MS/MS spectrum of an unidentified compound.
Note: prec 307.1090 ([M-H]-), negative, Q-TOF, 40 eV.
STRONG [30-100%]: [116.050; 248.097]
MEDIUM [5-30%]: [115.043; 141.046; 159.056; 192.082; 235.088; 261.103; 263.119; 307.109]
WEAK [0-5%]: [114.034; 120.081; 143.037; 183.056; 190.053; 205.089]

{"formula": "C18H16N2O3", "rdbe": "12", "smiles": "O=C(O)CCc1ccc(NC(=O)c2cccc3cc[nH]c23)cc1"}
